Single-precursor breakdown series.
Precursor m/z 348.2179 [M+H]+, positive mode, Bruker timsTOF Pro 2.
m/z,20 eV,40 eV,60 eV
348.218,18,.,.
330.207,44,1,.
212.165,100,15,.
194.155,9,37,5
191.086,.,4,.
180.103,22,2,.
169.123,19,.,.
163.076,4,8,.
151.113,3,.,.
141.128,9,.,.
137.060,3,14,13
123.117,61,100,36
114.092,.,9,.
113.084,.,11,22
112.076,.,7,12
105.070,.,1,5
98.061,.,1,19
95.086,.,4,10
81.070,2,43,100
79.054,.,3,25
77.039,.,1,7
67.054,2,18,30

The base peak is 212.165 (C12H22NO2+) when the collision energy is low and 81.070 (C6H9+) when it is high.
- Which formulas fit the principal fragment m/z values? 330.207 C20H28NO3+; 212.165 C12H22NO2+; 194.155 C12H20NO+; 180.103 C10H14NO2+; 169.123 C10H17O2+; 137.060 C8H9O2+; 123.117 C9H15+; 113.084 C6H11NO+
- what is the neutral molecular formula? C20H29NO4
- SMILES: COc1ccc2c(c1)OCCN(C(=O)C(C)(C)C1CCC(O)CC1)C2
- Record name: 2-(4-hydroxycyclohexyl)-1-(8-methoxy-2,3,4,5-tetrahydro-1,4-benzoxazepin-4-yl)-2-methylpropan-1-one
